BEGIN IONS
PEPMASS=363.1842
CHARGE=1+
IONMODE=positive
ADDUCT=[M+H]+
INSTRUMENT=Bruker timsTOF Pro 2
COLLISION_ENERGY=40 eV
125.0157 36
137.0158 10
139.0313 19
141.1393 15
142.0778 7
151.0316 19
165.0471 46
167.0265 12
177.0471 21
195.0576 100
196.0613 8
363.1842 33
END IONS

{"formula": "C20H27ClN2O2", "smiles": "N1CCC2(CCCN(C(=O)C3(c4ccc(Cl)cc4)CCOCC3)C2)C1"}
